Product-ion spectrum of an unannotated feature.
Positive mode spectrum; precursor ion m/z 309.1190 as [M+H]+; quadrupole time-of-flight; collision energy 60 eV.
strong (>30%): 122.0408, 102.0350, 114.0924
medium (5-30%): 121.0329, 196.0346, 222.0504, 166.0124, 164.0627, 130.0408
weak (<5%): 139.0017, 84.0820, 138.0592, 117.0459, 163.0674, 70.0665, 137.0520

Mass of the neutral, [M+H]+ basis: 309.1190 - 1.0073 = 308.1117 Da
A 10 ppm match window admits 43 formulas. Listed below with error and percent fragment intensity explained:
C14H17FN4OS +3.3 ppm, 100%
C12H19F2N2O3P +5.2 ppm, 98%
C16H18ClFN2O +8.3 ppm, 95%
C15H18FN2O2P +8.9 ppm, 95%
Preferred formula C14H17FN4OS -- +3.3 ppm, RDBE 8, strongest fragment support.
Formulas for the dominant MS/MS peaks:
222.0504 C10H9FN3S+, loss of morpholine (C4H9NO)
196.0346 C8H7FN3S+, loss of C6H11NO
164.0627 C8H7FN3+, loss of C6H11NOS
114.0924 C6H12NO+, loss of C8H6FN3S
84.0820 C5H10N+, loss of C9H8FN3OS
70.0665 C4H8N+, loss of C10H10FN3OS
Identified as Fc1ccccc1-c1nnc(SCCN2CCOCC2)[nH]1 (molecular formula C14H17FN4OS).
